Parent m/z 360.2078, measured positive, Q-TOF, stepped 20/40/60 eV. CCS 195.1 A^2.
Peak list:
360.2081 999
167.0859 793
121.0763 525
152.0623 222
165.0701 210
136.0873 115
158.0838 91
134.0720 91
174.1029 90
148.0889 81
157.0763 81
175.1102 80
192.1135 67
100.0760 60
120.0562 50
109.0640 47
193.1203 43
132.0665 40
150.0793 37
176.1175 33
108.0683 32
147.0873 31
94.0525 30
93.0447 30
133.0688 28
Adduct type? [M+H]+
Empirical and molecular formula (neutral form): C23H25N3O
Structural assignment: OC1CCN(c2ncccc2NCc2cccc(-c3ccccc3)c2)CC1
